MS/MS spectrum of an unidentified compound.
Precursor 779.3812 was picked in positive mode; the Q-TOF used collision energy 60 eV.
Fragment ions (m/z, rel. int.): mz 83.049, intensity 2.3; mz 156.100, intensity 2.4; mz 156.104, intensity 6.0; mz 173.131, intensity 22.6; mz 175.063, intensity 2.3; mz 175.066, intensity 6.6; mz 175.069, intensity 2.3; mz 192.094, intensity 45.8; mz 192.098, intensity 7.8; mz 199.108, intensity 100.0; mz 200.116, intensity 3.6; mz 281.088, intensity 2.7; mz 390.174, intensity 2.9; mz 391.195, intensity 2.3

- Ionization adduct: [2M+H]+
- If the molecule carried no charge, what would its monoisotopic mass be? 389.1863
- Give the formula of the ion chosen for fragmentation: C38H49F2N10O6+
- What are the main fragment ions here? 199.108 C9H15N2O3+; 192.094 C10H11FN3+; 175.066 C10H8FN2+
- Which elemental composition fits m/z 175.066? C10H8FN2+
- Composition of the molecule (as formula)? C19H24FN5O3
- Sum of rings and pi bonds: 10
- Contained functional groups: amide, urea, benzene ring, imidazole, aryl fluoride
- Enter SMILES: CN(C)C(=O)C1CCC(CNC(=O)NCc2ccc(-n3ccnc3)c(F)c2)O1
